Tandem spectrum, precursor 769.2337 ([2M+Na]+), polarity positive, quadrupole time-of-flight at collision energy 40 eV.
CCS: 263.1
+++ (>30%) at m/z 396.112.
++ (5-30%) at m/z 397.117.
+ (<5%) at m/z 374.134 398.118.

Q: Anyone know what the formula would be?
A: C22H16FN3O2
Q: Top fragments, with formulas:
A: 396.112 C22H16FN3NaO2+
